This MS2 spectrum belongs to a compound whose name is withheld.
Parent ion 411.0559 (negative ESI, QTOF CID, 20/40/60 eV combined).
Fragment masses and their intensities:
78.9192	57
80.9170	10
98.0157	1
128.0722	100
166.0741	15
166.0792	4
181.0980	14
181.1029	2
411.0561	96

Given [M-H]-, one obtains M = 411.0559 + 1.0073 = 412.0632 Da.
The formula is C17H21BrN2O5 (-0.5 ppm, RDBE 8).
Fragment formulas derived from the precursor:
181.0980 C9H13N2O2-, loss of C8H7BrO3
128.0722 C6H10NO2-, loss of C11H10BrNO3
78.9192 Br-, loss of C17H20N2O5; bromide
Structural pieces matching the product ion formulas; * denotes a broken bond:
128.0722 *N1CCCC(C(=O)O)C1
The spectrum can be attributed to 1-{2-[1-(2-bromo-5-methoxyphenyl)-N-methylformamido]acetyl}piperidine-3-carboxylic acid, C17H21BrN2O5, COc1ccc(Br)c(C(=O)N(C)CC(=O)N2CCCC(C(=O)O)C2)c1.
A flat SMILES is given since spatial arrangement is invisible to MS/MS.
